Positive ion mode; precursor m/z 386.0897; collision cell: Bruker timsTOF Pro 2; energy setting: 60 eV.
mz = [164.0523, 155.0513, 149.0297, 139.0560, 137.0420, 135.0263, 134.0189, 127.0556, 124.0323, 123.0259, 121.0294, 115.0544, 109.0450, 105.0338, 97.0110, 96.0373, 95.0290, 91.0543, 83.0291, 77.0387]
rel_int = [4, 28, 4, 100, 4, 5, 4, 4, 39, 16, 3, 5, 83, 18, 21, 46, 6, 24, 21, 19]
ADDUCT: [M+H]+
FORMULA: C17H20FNO4S2
SMILES: COc1ccc(S(=O)(=O)N2CC(CO)C(c3ccsc3)C2)c(C)c1F
